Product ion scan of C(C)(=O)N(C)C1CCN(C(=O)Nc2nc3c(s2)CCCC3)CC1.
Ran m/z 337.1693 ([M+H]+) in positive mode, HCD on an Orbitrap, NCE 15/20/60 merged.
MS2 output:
{"data": [[157.1336, 100], [181.0432, 37], [84.0808, 33], [56.0496, 7], [55.0543, 5], [113.0711, 3], [153.0119, 3], [79.0543, 2]]}
